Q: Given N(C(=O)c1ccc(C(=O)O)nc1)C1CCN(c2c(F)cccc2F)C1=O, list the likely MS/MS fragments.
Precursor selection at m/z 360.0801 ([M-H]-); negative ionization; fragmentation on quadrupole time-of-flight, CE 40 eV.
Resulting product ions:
78.035 (I=8) = C5H4N-,
104.038 (I=6) = C6H4N2-,
114.056 (I=65) = C5H8NO2-,
120.045 (I=4),
128.031 (I=27) = C6H4F2N-,
136.020 (I=100) = C7H3FNO-,
147.056 (I=26) = C8H7N2O-,
174.045 (I=3),
175.052 (I=3) = C9H7N2O2-,
184.028 (I=5),
189.047 (I=4) = C10H6FN2O-,
199.051 (I=22) = C11H7N2O2-,
209.052 (I=3),
217.043 (I=6),
316.091 (I=4) = C16H12F2N3O2-
Ion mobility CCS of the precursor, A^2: 194.9
